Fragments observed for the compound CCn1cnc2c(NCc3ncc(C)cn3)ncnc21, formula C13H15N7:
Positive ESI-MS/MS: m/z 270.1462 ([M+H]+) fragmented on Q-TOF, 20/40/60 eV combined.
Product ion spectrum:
80.0494:71 107.0606:139[C6H7N2+] 108.0433:77 119.0356:92[C5H3N4+] 121.0509:67[C5H5N4+] 135.0545:107[C5H5N5+] 148.0620:198[C6H6N5+] 176.0934:127[C8H10N5+] 225.0887:66[C11H9N6+] 242.1150:69[C11H12N7+] 270.1464:999[C13H16N7+]
Collision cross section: 160.3
